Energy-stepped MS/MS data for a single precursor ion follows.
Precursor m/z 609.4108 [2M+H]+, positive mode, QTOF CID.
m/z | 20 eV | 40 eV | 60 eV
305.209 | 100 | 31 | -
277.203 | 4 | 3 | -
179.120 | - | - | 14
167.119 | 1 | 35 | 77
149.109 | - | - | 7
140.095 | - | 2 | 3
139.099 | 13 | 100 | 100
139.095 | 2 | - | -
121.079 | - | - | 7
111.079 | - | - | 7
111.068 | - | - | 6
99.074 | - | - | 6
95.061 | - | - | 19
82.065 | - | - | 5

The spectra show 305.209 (C15H25N6O+) as the strongest signal at low energy, with 139.099 (C6H11N4+) taking its place at high energy.
1. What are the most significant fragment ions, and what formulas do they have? 305.209 C15H25N6O+, 167.119 C9H15N2O+, 139.099 C6H11N4+, 95.061 C5H7N2+
2. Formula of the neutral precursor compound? C15H24N6O
3. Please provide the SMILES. CCn1nncc1CNCC1CCCOC1c1cnn(C)c1
